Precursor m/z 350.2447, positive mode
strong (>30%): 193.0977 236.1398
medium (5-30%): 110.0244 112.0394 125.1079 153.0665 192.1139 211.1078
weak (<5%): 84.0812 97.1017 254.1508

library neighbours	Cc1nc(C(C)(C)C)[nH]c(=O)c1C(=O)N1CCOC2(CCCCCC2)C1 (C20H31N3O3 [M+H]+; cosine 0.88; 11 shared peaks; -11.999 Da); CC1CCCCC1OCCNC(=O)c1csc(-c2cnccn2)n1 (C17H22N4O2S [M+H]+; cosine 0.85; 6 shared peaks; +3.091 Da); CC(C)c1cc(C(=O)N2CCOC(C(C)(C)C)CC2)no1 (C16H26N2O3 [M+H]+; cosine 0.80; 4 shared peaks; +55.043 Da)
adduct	[M+H]+
neutral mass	349.2365
formula	C19H31N3O3
fragments	236.1398 C12H18N3O2+, 193.0977 C10H13N2O2+, 192.1139 C10H14N3O+, 125.1079 C7H13N2+, 112.0394 C5H6NO2+
smiles	Cc1nc(C(C)(C)C)[nH]c(=O)c1C(=O)NCCOC1CCCCC1C
name	2-tert-butyl-4-methyl-N-{2-[(2-methylcyclohexyl)oxy]ethyl}-6-oxo-1,6-dihydropyrimidine-5-carboxamide
instrument	Bruker timsTOF Pro 2
collision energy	40 eV
ccs	194.5
